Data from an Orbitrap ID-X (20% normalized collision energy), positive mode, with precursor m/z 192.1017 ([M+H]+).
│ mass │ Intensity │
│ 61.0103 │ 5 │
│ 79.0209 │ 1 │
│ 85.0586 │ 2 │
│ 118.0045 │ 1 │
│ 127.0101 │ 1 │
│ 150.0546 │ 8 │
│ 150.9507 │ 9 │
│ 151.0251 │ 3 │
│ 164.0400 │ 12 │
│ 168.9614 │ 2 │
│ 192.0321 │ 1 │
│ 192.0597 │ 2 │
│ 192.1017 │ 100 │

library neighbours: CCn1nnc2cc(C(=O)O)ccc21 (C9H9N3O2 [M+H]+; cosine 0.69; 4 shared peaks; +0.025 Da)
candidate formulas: C11H13NO2 (-1.1 ppm), C6H14ClN5 (+3.4 ppm)
formula: C11H13NO2
fragments: 150.0546 C8H8NO2+
smiles: O=C(O)c1cccc(N2CCCC2)c1
